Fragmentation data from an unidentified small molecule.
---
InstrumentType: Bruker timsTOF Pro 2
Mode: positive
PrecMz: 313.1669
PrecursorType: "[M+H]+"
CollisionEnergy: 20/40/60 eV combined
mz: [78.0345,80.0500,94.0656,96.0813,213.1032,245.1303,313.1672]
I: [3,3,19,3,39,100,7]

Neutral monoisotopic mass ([M+H]+): 313.1669 - 1.0073 = 312.1596 Da
31 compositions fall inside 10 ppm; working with C17H20N4O2 (+3.2 ppm; RDBE 10).
With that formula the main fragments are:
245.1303 C14H17N2O2+, loss of C3H4N2
213.1032 C13H13N2O+, loss of C4H8N2O
94.0656 C6H8N+, loss of C11H13N3O2
Substructures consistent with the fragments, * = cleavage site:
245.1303 *C1CC(OC)CN1CCOc1ccc(C#N)cc1
213.1032 *C1CC(*)N(CCOc2ccc(C#N)cc2)C1
Formula C17H20N4O2 - structure C(CN1CC(OC)CC1c1ncc[nH]1)Oc1ccc(C#N)cc1.
